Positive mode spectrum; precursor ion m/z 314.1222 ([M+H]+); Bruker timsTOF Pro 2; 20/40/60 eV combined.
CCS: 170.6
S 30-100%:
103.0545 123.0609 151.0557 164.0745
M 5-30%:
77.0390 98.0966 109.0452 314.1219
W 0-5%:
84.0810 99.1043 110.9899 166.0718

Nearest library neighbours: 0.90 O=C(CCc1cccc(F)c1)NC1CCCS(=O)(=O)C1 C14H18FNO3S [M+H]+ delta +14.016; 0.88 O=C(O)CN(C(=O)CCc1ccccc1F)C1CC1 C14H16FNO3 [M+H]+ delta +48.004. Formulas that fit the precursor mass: C15H20FNO3S (+0.4 ppm), C10H21ClFN5OS (+3.2 ppm), C13H20ClN5S (+6.8 ppm); 37 CHNOPSFCl formulas within 10 ppm. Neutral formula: C15H20FNO3S. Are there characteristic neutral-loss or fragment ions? 109.0452 = fluorobenzyl; 77.0390 = phenyl. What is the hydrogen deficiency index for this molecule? 6. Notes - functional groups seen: amide; sulfone; benzene ring; aryl fluoride. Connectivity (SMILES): CC1(C)CN(C(=O)CCc2cccc(F)c2)CCS1(=O)=O.
